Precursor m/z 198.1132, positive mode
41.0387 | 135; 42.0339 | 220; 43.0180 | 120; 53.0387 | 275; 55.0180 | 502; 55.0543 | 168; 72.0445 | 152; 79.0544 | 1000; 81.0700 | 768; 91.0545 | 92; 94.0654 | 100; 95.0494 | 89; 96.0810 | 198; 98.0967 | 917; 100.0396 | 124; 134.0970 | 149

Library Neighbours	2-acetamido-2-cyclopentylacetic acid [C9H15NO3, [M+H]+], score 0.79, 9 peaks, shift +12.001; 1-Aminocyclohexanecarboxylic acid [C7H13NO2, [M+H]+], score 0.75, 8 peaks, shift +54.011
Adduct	[M+H]+
Formula	C10H15NO3
Fragments	134.0970 C9H12N+; 98.0967 C6H12N+; 96.0810 C6H10N+; 55.0543 C4H7+; 55.0180 C3H3O+; 43.0180 C2H3O+; 42.0339 C2H4N+; 41.0387 C3H5+
Smiles	CC(C)(C)c1cnc(CCC(=O)O)o1
Instrument	Orbitrap ID-X
Collision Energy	NCE 60%
